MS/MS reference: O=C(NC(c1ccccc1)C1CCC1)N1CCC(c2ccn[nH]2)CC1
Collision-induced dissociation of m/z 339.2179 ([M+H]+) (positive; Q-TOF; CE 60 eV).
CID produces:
91.0550 100 C7H7+
135.0925 49 C8H11N2+
81.0457 31 C4H5N2+
150.1035 21 C8H12N3+
95.0620 17 C5H7N2+
107.0612 15 C6H7N2+
152.1190 14 C8H14N3+
108.0815 7 C7H10N+
178.0982 7 C9H12N3O+
109.0765 5 C6H9N2+
121.0763 5 C7H9N2+
133.0769 5 C8H9N2+
Collision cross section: 180.2
